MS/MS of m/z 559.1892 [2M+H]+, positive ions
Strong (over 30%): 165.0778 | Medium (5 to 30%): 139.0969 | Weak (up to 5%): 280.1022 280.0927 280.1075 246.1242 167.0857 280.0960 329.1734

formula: C10H13N7OS
fragments: 165.0778 C7H9N4O+, 139.0969 C6H11N4+
smiles: Cc1nnc(NC(=O)NCc2nnc3n2CCC3)s1
instrument: Bruker timsTOF Pro 2
collision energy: 40 eV
ccs: 226.6
